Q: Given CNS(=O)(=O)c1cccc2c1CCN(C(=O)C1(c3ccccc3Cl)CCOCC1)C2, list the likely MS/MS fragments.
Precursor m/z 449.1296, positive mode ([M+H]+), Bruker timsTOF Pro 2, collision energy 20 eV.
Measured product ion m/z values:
30-100%: m/z 195.057 [C11H12ClO+]; 227.085; 449.130 [C22H26ClN2O4S+]
0-5%: m/z 125.016 [C7H6Cl+]; 151.031 [C9H8Cl+]; 177.047 [C11H10Cl+]
CCS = 196.4
